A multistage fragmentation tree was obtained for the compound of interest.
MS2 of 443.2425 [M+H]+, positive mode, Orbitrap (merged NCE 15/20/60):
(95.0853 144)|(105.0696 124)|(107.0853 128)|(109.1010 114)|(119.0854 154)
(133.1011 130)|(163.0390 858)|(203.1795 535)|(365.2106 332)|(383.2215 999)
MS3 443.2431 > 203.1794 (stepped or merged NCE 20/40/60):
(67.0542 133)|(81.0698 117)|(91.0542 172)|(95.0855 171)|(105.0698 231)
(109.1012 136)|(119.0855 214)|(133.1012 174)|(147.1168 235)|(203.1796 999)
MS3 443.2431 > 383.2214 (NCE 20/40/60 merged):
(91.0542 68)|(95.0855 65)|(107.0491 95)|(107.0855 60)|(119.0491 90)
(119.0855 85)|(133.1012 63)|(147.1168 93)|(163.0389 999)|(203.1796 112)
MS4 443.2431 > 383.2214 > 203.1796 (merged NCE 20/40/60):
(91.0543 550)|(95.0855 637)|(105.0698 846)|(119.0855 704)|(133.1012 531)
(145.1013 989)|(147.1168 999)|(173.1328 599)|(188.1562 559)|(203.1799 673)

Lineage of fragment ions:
C26H35O6+ -(C11H12O6)-> C15H23+
C26H35O6+ -(C2H4O2)-> C24H31O4+ -(C9H8O4)-> C15H23+
FORMULA	C26H34O6
SMILES	CC(=O)OC1CCC2(C)C(COc3ccc4ccc(=O)oc4c3)C(C)(O)CCC2C1(C)C
NAME	3-O-Acetylepisamarcandin
